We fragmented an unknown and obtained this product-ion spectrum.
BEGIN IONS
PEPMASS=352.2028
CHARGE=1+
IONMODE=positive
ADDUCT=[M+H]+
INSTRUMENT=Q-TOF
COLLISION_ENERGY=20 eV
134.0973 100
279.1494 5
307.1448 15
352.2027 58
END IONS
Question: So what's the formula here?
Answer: C21H25N3O2
Question: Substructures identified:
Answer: amide, lactam, tertiary amine, benzene ring
Question: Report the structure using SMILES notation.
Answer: CN(C)C(C(=O)NC1CCN(Cc2ccccc2)C1=O)c1ccccc1
